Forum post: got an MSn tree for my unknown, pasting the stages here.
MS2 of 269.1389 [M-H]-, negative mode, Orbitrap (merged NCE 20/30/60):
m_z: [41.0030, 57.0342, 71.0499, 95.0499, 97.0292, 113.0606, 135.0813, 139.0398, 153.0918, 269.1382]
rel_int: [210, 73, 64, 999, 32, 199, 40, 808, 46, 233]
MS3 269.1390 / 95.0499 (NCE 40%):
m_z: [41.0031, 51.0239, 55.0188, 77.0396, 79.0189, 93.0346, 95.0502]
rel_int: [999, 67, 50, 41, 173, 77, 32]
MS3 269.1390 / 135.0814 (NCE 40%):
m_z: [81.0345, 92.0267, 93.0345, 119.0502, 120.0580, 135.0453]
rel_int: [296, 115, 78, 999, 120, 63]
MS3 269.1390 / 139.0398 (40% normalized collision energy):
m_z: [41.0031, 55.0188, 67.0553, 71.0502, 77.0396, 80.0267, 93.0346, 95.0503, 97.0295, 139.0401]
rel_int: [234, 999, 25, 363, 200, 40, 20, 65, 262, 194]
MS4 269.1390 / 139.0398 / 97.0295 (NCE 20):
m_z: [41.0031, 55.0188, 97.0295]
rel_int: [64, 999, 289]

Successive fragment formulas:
C14H21O5-, minus C8H14O4 gives C6H7O-
C14H21O5-, minus C5H10O4 gives C9H11O-
C14H21O5-, minus C7H14O2 gives C7H7O3-, minus C2H2O gives C5H5O2-
{"formula": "C14H22O5", "smiles": "C(C)(C)C(O)C(C)C(O)Cc1cc(O)c(C)c(=O)o1"}
